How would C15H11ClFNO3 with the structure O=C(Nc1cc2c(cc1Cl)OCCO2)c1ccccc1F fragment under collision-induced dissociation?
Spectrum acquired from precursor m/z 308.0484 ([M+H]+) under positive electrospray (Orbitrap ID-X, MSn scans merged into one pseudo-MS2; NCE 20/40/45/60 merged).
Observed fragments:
308.0486 69 C15H12ClFNO3+
273.0797 4 C15H12FNO3+
184.0159 4 C8H7ClNO2+
150.0548 7 C8H8NO2+
123.0238 100 C7H4FO+
113.0396 24
95.0291 13 C6H4F+
80.0131 3
75.0229 85 C6H3+
74.0151 8 C6H2+
